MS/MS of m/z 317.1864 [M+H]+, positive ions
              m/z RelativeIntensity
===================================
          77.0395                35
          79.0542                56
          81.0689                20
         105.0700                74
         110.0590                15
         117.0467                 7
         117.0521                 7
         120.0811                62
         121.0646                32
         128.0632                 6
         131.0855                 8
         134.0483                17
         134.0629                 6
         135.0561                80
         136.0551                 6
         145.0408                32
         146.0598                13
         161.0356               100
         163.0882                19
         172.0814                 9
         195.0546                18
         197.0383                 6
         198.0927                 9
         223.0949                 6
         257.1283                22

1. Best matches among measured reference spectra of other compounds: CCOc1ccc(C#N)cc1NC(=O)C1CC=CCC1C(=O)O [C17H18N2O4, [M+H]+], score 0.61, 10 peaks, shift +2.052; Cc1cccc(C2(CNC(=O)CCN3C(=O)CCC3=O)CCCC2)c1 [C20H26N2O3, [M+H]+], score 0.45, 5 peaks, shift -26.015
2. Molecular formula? C18H24N2O3
3. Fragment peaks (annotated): 135.0561 C7H7N2O+, 120.0811 C8H10N+, 105.0700 C8H9+, 79.0542 C6H7+, 77.0395 C6H5+
4. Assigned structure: Cc1noc(C)c1CC(=O)NCc1cccc(COC(C)C)c1
5. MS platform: Bruker timsTOF Pro 2
6. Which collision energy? 40 eV
7. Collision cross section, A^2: 178.0
